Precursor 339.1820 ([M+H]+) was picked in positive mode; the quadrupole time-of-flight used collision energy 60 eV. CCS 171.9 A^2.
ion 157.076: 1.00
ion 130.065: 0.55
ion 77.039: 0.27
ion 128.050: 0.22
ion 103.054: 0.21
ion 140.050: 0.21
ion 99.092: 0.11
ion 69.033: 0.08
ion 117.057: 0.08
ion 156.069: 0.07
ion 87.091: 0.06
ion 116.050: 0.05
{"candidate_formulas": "C11H24ClFN8O (+0.5 ppm), C19H22N4O2 (+1.3 ppm), C16H26ClF3N2 (+3.1 ppm), C12H27FN6S2 (+7.3 ppm); 39 CHNOPSFCl formulas within 10 ppm", "formula": "C19H22N4O2", "diagnostic_ions": "77.039 = phenyl", "smiles": "N1(C(=O)C2CC2)CCN(C(=O)Cn2ccc(-c3ccccc3)n2)CC1"}
